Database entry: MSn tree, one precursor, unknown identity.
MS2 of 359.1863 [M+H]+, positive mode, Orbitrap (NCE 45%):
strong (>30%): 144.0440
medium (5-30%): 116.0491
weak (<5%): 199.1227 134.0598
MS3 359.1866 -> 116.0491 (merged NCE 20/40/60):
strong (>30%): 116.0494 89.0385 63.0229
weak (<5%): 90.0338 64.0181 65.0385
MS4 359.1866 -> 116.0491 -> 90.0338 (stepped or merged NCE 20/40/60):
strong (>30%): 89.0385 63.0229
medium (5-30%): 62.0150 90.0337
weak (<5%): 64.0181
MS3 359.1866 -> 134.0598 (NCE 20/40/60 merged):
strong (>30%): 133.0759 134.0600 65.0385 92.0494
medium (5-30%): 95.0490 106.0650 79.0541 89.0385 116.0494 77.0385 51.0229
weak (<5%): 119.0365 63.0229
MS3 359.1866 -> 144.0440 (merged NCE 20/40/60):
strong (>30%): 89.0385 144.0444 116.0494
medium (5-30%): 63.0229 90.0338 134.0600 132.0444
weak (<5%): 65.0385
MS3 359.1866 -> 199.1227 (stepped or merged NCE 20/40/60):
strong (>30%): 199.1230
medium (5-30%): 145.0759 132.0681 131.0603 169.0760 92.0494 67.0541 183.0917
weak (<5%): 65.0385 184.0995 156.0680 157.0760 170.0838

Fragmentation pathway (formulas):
C22H23N4O+ -(C14H17N3O)-> C8H6N+ -(C2H2)-> C6H4N+
C22H23N4O+ -(C14H15N3)-> C8H8NO+
C22H23N4O+ -(C13H17N3)-> C9H6NO+
C22H23N4O+ -(C9H8N2O)-> C13H15N2+
What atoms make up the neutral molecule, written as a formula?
C22H22N4O
Structure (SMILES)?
Cc1cc(C#N)ccc1C(=O)N1CCC(Cc2nc3ccccc3[nH]2)CC1
